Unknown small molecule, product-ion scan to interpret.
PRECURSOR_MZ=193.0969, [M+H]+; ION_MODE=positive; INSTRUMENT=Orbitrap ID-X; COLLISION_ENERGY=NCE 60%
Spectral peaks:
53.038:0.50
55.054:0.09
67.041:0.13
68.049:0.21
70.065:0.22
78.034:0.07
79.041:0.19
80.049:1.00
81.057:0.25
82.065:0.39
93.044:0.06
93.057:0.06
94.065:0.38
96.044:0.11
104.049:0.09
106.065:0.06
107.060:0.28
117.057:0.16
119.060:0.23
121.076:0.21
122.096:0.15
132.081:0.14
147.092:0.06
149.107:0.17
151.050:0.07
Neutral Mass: 192.0899
Precursor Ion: C10H13N2O2+
Fragments: 119.060 C7H7N2+; 107.060 C6H7N2+; 80.049 C5H6N+; 70.065 C4H8N+; 53.038 C4H5+
Neutral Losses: C3H6O2 (C3H6O2 (methyl acetate or propionic acid)) to 119.060
Diagnostic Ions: 70.065 = pyrrolinium (proline/pyrrolidine immonium)
Formula: C10H12N2O2
Rdbe: 6
Groups: carboxylic acid; aniline nitrogen; pyridine; pyrrolidine
Smiles: C1CCCN1c1cnccc1C(=O)O
